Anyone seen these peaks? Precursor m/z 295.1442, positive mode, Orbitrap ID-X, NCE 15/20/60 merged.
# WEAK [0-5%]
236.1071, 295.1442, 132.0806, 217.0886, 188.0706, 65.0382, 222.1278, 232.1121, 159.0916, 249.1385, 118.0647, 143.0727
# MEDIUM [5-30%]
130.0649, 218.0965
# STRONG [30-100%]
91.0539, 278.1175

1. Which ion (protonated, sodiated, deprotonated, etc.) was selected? [M+H]+
2. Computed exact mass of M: 294.1368
3. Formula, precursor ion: C18H19N2O2+
4. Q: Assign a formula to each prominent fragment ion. 278.1175 C18H16NO2+; 130.0649 C9H8N+; 91.0539 C7H7+
5. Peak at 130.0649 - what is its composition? C9H8N+
6. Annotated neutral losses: H3N (ammonia) to 278.1175
7. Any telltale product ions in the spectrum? 130.0649 = indolylmethyl (quinolinium); 91.0539 = benzyl/tropylium
8. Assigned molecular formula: C18H18N2O2
9. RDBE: 11
10. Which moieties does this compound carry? ester, primary amine, benzene ring, indole
11. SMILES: c1cccc2[nH]cc(CC(N)C(=O)OCc3ccccc3)c12
12. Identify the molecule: L-Tryptophan benzyl ester
